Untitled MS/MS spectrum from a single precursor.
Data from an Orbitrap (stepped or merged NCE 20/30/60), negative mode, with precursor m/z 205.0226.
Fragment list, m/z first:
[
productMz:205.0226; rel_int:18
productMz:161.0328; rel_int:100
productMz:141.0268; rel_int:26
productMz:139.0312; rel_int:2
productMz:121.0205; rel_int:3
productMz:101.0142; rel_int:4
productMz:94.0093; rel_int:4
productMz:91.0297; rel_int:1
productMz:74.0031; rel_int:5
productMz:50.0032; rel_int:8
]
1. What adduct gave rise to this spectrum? [M-H]-
2. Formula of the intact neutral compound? C7H5F3N2O2
3. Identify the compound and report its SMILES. Nc1ccc(C(F)(F)F)nc1C(=O)O
